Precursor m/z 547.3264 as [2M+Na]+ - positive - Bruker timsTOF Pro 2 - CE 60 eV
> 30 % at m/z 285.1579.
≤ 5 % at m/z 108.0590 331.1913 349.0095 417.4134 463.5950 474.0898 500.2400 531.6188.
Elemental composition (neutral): C15H22N2O2
Q: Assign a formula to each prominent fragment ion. 285.1579 C15H22N2NaO2+
What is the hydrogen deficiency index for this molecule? 6
What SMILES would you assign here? CC1(CNC(=O)NCCCO)Cc2ccccc2C1
